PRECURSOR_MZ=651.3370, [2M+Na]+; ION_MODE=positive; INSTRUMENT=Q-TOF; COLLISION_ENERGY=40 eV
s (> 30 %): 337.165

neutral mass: 314.1743
formula: C17H22N4O2
